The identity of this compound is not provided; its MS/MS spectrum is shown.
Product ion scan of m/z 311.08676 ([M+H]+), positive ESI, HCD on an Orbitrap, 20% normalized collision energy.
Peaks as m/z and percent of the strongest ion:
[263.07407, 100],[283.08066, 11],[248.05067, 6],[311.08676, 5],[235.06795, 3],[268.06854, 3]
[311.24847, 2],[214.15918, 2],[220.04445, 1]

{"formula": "C12H9F3N6O", "smiles": "COc1ccc(-n2nnnc2-c2cn[nH]c2C(F)(F)F)cc1"}
